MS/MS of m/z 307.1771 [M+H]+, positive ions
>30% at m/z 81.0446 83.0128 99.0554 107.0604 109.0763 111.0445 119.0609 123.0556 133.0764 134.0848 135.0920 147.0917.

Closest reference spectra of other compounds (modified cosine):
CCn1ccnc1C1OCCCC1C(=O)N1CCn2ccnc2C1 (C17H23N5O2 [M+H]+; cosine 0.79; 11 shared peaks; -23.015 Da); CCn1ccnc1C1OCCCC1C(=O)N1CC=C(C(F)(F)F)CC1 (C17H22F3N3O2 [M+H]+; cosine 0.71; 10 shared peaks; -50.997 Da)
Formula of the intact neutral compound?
C15H22N4O3
So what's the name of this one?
4-[(2R,3R)-2-(1-ethyl-1H-imidazol-2-yl)oxane-3-carbonyl]piperazin-2-one
What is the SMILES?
CCn1ccnc1C1OCCCC1C(=O)N1CCNC(=O)C1
MS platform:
Bruker timsTOF Pro 2
Energy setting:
60 eV
CCS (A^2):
166.8
